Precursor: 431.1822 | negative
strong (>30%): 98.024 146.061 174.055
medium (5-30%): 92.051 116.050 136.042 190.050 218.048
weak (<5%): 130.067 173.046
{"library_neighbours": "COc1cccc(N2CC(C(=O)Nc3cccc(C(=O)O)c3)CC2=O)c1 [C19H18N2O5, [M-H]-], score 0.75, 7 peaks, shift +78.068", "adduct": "[M+HCOO]-", "neutral_mass": "386.1842", "formula": "C21H26N2O5", "fragments": "174.055 C10H8NO2-, 146.061 C9H8NO-, 98.024 C4H4NO2-", "groups": "ester; amide; imide; benzene ring", "name": "1-[(cyclohexylmethyl)carbamoyl]ethyl 3-(2,5-dioxopyrrolidin-1-yl)benzoate", "smiles": "CC(OC(=O)c1cccc(N2C(=O)CCC2=O)c1)C(=O)NCC1CCCCC1", "instrument": "Bruker timsTOF Pro 2", "collision_energy": "60 eV", "ccs": "200.3"}
